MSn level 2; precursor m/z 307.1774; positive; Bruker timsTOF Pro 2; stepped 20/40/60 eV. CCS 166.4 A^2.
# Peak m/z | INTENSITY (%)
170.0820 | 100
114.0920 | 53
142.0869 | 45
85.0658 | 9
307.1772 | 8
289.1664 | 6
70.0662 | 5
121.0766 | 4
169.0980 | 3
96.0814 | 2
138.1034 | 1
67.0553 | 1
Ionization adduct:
[M+H]+
Formula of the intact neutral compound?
C15H22N4O3
Fragmentation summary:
170.0820 C8H12NO3+; 142.0869 C7H12NO2+; 114.0920 C6H12NO+
Annotated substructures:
amide, lactam, alcohol
Predicted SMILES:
C1(O)CCCCN(CC(=O)NCCc2nccnc2C)C1=O
